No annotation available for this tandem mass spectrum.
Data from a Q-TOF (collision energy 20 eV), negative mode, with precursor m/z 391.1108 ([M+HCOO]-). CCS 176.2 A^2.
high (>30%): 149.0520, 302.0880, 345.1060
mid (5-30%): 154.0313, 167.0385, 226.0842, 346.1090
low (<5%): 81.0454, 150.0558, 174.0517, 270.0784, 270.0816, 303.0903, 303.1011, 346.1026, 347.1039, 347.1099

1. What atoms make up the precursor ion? C15H16FN8O2S-
2. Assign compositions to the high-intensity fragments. 345.1060 C14H14FN8S-
3. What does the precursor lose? CH2O2 (formic acid from the adduct) to 345.1060
4. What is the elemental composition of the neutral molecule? C14H15FN8S
5. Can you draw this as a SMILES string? Cc1ccc(F)c(-n2nnnc2CSc2nnc(N)n2C2CC2)c1
